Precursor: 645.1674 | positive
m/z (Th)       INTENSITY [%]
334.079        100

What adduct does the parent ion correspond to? [2M+Na]+
Suggest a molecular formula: C14H12F3N3O2
Instrument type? Bruker timsTOF Pro 2
Which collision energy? 20 eV
Collision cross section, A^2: 239.0
